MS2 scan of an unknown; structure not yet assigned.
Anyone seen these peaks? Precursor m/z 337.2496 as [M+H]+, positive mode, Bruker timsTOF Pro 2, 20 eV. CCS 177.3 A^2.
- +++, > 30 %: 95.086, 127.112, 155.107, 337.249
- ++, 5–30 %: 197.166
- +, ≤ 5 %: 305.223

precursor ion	C19H33N2O3+
formula	C19H32N2O3
rdbe	5
groups	amide, methoxy, piperidine, pyrrolidine
smiles	COCCC1(C(=O)N2CCCC(C(=O)N3CCCC3)C2)CCCC1
